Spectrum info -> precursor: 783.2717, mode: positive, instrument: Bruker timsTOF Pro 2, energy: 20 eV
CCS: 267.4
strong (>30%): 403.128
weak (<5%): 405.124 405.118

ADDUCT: [2M+Na]+
FORMULA: C18H24N2O5S
